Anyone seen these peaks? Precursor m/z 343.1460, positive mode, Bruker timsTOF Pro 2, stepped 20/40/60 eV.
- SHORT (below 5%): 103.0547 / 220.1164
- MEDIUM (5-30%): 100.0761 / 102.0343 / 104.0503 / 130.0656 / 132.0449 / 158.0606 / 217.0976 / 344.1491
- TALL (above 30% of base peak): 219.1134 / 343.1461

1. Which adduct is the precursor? [M+H]+
2. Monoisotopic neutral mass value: 342.1380
3. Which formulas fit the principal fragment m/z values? 219.1134 C12H15N2O2+, 217.0976 C12H13N2O2+, 132.0449 C8H6NO+, 130.0656 C9H8N+, 102.0343 C7H4N+
4. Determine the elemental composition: C19H19FN2O3
5. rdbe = 11
6. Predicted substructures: alcohol, tertiary amine, nitrile, benzene ring, aryl fluoride
7. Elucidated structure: N#Cc1ccc(OCC(O)CN2CCOc3c(F)cccc3C2)cc1
